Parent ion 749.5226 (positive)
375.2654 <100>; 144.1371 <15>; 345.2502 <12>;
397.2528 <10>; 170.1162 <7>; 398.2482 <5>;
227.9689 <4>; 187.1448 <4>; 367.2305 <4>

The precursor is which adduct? [2M+H]+. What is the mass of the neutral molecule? 374.2569. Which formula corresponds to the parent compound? C22H34N2O3. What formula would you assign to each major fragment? 375.2654 C22H35N2O3+, 187.1448 C9H19N2O2+, 170.1162 C9H16NO2+, 144.1371 C8H18NO+. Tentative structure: Cc1ccccc1C1(CNC(=O)N2CCC(OCC(C)C)C2)CCOCC1. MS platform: Bruker timsTOF Pro 2. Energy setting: stepped 20/40/60 eV. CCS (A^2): 273.6.
